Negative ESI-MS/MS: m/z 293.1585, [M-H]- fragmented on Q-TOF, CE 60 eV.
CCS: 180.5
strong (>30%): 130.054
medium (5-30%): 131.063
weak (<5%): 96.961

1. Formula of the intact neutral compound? C15H20F2N4
2. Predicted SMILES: FC(F)CN1CCCN(Cc2nc3ccccc3[nH]2)CC1
